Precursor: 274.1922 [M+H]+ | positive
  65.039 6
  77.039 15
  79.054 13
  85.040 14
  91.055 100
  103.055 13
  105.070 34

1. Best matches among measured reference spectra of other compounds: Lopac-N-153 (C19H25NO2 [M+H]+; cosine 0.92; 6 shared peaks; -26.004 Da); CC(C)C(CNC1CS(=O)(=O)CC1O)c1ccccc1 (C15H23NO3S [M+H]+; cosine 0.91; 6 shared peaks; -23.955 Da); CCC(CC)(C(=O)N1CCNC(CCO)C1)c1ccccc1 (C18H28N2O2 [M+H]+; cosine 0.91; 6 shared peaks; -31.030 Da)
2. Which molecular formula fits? C16H23N3O
3. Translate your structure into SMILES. Cc1nnc(CNC(Cc2ccccc2)C(C)(C)C)o1
4. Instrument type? Bruker timsTOF Pro 2
5. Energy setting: 60 eV
6. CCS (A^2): 165.7
